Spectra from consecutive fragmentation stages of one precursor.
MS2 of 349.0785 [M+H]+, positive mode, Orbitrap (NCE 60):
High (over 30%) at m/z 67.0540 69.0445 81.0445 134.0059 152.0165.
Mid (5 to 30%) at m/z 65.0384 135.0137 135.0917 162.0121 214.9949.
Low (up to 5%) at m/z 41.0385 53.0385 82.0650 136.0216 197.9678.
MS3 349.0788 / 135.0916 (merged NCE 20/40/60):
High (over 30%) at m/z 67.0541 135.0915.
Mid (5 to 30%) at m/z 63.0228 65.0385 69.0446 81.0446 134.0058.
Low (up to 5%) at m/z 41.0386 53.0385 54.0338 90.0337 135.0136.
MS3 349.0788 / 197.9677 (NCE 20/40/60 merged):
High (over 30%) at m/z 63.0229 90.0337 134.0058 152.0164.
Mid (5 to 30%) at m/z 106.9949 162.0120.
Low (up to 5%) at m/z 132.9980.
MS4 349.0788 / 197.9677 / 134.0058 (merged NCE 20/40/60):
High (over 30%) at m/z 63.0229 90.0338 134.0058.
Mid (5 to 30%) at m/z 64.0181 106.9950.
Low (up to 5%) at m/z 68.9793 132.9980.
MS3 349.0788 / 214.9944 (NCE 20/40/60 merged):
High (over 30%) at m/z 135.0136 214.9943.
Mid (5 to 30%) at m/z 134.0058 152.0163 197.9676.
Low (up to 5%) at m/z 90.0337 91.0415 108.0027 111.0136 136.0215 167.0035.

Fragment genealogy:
C15H17N4O2S2+, minus C7H6N2O2S2 gives C8H11N2+
C15H17N4O2S2+, minus C8H13N3 gives C7H4NO2S2+, minus O2S gives C7H4NS+
C15H17N4O2S2+, minus C8H10N2 gives C7H7N2O2S2+
Question: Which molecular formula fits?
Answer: C15H16N4O2S2
Question: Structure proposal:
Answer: O=S(=O)(NC1CC(Cn2cccn2)C1)c1cnc2ccsc2c1
